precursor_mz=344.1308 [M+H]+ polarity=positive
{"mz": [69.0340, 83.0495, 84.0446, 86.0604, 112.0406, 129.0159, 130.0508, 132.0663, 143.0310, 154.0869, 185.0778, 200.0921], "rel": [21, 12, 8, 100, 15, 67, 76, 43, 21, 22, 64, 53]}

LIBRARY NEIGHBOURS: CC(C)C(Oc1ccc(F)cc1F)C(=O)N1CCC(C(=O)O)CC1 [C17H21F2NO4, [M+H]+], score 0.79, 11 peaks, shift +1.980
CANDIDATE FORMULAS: C11H25N3O5S2 (-0.1 ppm), C16H19F2NO5 (+1.1 ppm), C9H17ClF3N9 (-3.6 ppm), C19H18FNO4 (+4.5 ppm); 64 CHNOPSFCl formulas within 10 ppm
FORMULA: C16H19F2NO5
SMILES: CC(C)C(Oc1ccc(F)cc1F)C(=O)N1CCOC(C(=O)O)C1
INSTRUMENT: Bruker timsTOF Pro 2
COLLISION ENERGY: 40 eV
CCS: 172.1
